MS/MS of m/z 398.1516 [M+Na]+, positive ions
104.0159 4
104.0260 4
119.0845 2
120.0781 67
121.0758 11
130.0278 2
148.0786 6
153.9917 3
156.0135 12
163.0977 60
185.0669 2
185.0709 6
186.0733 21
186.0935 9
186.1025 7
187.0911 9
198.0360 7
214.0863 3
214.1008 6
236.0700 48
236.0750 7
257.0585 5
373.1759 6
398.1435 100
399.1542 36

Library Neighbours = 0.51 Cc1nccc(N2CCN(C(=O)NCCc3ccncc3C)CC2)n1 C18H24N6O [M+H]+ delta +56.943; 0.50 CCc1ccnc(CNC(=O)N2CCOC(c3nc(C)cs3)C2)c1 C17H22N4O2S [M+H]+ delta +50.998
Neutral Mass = 375.1617
Candidate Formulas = C15H28ClF2NO5 (-0.1 ppm), C19H25N3O3S (+1.9 ppm), C12H22FN9O2S (+6.0 ppm), C16H26ClF4NO2 (+9.5 ppm), C11H26FN5O6S (+9.6 ppm); 82 CHNOPSFCl formulas within 10 ppm
Formula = C19H25N3O3S
Precursor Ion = C19H25N3NaO3S+
Smiles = CCOc1ccccc1-c1noc(CSCC(=O)NC2CCCCC2)n1
Instrument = Bruker timsTOF Pro 2
Collision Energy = 40 eV
Ccs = 193.7
